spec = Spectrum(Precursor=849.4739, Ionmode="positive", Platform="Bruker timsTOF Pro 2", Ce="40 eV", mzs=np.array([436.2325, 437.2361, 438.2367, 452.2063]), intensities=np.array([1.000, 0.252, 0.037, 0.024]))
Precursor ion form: [2M+Na]+. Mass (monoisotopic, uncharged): 413.2427. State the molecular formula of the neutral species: C22H31N5O3. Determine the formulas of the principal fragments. 436.2325 C22H31N5NaO3+.
